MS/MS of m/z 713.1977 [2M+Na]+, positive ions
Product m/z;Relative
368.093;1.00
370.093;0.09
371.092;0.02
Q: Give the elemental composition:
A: C18H19NO4S
Q: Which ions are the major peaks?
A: 368.093 C18H19NNaO4S+
Q: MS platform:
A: Bruker timsTOF Pro 2
Q: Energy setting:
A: 40 eV
Q: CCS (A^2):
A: 251.5
